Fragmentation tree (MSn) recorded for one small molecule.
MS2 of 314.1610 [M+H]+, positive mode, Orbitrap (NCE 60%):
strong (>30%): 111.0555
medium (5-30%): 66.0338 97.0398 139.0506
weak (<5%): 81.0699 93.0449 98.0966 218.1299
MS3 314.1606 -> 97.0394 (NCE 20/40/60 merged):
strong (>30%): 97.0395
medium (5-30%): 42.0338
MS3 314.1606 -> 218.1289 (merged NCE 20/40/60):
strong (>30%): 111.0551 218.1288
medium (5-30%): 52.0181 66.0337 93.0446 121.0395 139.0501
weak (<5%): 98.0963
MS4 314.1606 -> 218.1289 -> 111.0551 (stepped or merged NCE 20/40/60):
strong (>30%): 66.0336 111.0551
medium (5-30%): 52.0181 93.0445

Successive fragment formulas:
C16H20N5O2+ -(C12H15N3O)-> C4H5N2O+
C16H20N5O2+ -(C4H4N2O)-> C12H16N3O+ -(C7H9N)-> C5H7N2O+
Which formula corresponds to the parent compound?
C16H19N5O2
Connectivity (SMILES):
Cc1cnc(C(=O)N2CCC(COc3ncccn3)CC2)cn1
